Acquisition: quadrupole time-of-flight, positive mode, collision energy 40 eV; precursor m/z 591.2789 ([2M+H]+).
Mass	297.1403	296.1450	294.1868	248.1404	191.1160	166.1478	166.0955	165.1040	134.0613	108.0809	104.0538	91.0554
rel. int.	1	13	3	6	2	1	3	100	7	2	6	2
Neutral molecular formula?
C14H21N3O2S
Major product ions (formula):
248.1404 C13H18N3O2+, 134.0613 C8H8NO+, 104.0538 C4H10NS+
Enter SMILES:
C(=O)(Nc1ccc(C(=O)NC)cc1C)C(N)CCSC
Compound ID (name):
4-[(2R)-2-amino-4-(methylsulfanyl)butanamido]-N,3-dimethylbenzamide
